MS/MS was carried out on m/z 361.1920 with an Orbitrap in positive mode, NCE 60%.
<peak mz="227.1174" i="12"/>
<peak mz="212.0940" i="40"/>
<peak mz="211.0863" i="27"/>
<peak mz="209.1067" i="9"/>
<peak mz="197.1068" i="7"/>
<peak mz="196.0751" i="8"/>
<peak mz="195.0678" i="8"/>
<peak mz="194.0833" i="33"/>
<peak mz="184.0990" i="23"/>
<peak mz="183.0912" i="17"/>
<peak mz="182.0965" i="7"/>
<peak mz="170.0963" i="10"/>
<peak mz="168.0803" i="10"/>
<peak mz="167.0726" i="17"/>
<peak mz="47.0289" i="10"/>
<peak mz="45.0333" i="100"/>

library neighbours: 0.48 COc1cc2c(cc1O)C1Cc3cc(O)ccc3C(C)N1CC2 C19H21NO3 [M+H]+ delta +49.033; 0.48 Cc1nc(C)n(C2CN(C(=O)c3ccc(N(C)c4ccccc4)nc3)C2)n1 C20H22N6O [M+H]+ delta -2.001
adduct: [M+H]+
formula: C20H25FN2O3
groups: aniline nitrogen; benzene ring; pyridine
smiles: c1cc(NC)ccc1C=Cc1ccc(OCCOCCOCCF)nc1
name: Flobetapir
